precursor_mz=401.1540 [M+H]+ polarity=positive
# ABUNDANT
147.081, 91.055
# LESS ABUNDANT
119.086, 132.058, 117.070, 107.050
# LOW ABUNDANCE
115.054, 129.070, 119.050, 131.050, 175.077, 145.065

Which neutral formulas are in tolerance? C21H24N2O4S (+2.6 ppm), C16H24F4N2O3S (+5.9 ppm), C14H25FN2O10 (-6.5 ppm); 151 CHNOPSFCl formulas within 10 ppm
What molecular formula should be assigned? C21H24N2O4S
Note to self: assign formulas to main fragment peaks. 147.081 C10H11O+, 132.058 C9H8O+, 119.086 C9H11+, 117.070 C9H9+, 107.050 C7H7O+, 91.055 C7H7+
Suggested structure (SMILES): COc1ccccc1C1(C(=O)N2CCN(S(C)(=O)=O)c3ccccc3C2)CC1
Instrument: Bruker timsTOF Pro 2
Collision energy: 40 eV
CCS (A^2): 187.5
